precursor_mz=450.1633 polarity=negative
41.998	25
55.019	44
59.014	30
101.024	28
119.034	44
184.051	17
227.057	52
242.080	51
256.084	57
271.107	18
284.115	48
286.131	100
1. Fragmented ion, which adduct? [M+HCOO]-
2. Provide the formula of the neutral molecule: C18H23N5O6
3. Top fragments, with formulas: 286.131 C14H16N5O2-; 256.084 C12H10N5O2-; 227.057 C11H7N4O2-
4. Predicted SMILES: n1c2c(=O)[nH]c(=O)nc-2n(CC(O)C(O)C(O)CO)c2cc(N(C)C)c(C)cc12
5. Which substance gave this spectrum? Roseoflavin
6. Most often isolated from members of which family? Streptomycetaceae
7. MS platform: Orbitrap ID-X, MSn scans merged into one pseudo-MS2
8. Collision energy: stepped or merged NCE 15/20/40/60
